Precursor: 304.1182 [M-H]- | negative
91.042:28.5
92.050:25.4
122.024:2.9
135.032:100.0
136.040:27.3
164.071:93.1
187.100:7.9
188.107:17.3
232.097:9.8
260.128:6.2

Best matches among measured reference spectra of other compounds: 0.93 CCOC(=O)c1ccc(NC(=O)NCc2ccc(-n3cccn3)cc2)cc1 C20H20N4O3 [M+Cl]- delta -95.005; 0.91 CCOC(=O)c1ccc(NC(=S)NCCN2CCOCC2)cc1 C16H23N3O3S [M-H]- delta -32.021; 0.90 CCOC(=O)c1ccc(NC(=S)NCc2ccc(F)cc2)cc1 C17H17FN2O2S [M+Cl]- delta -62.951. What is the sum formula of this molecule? C16H19NO5. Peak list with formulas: 164.071 C9H10NO2-; 135.032 C7H5NO2-; 91.042 C6H5N-. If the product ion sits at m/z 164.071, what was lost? C7H8O3. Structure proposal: CCOC(=O)c1ccc(NC(=O)C2CCC(C(=O)O)C2)cc1. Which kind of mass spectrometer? Orbitrap ID-X. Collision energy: NCE 60%.
